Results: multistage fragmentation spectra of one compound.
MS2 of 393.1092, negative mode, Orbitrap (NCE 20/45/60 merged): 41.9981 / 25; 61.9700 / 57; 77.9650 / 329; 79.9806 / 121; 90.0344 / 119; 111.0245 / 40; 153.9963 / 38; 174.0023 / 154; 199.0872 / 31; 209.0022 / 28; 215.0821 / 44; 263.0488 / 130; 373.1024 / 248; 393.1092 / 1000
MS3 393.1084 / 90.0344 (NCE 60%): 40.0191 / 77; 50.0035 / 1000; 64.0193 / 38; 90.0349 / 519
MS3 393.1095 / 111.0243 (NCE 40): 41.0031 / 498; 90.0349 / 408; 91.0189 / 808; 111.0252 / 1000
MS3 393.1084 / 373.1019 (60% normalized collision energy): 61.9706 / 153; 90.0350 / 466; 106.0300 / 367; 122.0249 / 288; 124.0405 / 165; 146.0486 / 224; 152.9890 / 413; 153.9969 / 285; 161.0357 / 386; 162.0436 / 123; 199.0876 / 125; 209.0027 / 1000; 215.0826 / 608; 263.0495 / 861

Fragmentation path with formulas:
C19H19F2N2O3S-, minus C13H15F2NO3S gives C6H4N-
C19H19F2N2O3S-, minus FH gives C19H18FN2O3S-
1. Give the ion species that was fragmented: [M-H]-
2. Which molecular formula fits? C19H20F2N2O3S
3. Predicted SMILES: N1(C(=O)c2ccc(F)c(S(N)(=O)=O)c2)CCCCC1Cc1ccc(F)cc1
